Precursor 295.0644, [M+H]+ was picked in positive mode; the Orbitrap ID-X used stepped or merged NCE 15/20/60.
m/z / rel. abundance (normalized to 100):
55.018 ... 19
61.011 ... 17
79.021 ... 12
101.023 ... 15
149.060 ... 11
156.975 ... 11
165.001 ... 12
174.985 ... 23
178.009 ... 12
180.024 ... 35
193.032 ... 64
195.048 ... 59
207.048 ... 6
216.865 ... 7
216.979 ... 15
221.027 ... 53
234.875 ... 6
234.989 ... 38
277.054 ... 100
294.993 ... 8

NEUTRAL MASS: 294.0562
PRECURSOR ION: C14H15O5S+
FRAGMENTS: 277.054 C14H13O4S+; 221.027 C11H9O3S+; 195.048 C10H11O2S+; 193.032 C10H9O2S+; 180.024 C9H8O2S+
NEUTRAL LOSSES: H2O (water) to 277.054
FORMULA: C14H14O5S
RDBE: 8
CLASS: 1-benzothiophenes
GROUPS: carboxylic acid; ketone; methoxy; benzene ring; thiophene
SMILES: COc1cc2cc(C(=O)CCC(=O)O)sc2cc1OC
NAME: MSA-2
